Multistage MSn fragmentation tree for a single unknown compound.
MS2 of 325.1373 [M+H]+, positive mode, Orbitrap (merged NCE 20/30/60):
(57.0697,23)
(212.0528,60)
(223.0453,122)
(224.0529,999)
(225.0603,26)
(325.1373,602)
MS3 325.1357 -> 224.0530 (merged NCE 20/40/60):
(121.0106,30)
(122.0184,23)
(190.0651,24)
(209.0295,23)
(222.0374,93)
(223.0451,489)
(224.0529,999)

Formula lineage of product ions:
C19H21N2OS+ -(C5H11NO)-> C14H10NS+
FORMULA	C19H20N2OS
SMILES	CCCCC(=O)NCc1ccc(-c2nc3ccccc3s2)cc1
